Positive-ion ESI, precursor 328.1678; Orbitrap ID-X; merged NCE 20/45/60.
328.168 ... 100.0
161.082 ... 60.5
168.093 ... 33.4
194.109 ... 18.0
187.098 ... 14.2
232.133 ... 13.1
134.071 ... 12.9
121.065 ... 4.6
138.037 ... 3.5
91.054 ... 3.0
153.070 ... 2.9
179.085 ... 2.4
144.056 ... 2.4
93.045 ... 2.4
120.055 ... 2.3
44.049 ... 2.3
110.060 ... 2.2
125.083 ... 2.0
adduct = [M+H]+
candidate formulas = C16H18FN7 (-0.8 ppm), C17H26ClNO3 (+1.2 ppm), C11H27ClN5O2P (+4.4 ppm); 19 CHNOPSFCl formulas within 5 ppm
formula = C16H18FN7
precursor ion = C16H19FN7+
fragments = 194.109 C10H13FN3+, 187.098 C10H11N4+, 168.093 C8H11FN3+, 161.082 C8H9N4+, 134.071 C7H8N3+
smiles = CCc1ncnc(N2CCN(c3ncnc4cc[nH]c34)CC2)c1F
